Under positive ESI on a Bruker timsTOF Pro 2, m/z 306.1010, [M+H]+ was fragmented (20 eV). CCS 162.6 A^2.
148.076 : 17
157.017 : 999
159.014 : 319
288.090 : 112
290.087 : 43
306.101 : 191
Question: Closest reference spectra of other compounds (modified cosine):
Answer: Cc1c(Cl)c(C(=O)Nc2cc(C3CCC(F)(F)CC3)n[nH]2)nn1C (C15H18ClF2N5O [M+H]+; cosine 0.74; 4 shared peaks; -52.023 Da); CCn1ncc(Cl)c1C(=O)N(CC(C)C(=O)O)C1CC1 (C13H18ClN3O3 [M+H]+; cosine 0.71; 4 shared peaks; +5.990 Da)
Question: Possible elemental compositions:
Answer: C15H16ClN3O2 (+2.0 ppm), C12H20Cl2F3N (+4.0 ppm), C11H14F3N5S (+5.0 ppm), C10H16ClF4N3O (+6.3 ppm), C11H22Cl2FNO3 (-7.7 ppm); 50 CHNOPSFCl formulas within 10 ppm
Question: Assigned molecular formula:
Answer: C15H16ClN3O2
Question: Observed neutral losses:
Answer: H2O (water) to 288.090
Question: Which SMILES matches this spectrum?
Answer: Cc1c(Cl)c(C(=O)N2CCCc3cccc(O)c32)nn1C
